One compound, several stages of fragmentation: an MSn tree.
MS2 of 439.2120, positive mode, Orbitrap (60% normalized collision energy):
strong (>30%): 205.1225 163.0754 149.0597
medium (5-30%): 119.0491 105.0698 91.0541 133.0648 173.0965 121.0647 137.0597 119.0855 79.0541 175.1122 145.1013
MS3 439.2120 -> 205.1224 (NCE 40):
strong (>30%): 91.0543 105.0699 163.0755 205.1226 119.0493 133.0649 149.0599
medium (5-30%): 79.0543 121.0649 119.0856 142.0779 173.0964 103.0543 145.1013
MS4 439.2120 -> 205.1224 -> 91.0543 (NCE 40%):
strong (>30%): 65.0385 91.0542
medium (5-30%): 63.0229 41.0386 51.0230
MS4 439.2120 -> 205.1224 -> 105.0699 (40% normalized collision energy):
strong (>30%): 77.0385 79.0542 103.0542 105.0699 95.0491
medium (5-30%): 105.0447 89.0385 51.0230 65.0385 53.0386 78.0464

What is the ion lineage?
C26H31O6+ -(C13H14O4)-> C13H17O2+ -(C6H10O2)-> C7H7+
C26H31O6+ -(C13H14O4)-> C13H17O2+ -(C5H8O2)-> C8H9+
In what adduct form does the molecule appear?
[M+H]+
Based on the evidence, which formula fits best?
C26H30O6
Top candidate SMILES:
C=CC(C)(C)c1cc(C2COc3cc(O)c(CC=C(C)C)c(O)c3C2=O)c(OC)cc1O
Compound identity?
Tomentosanol A
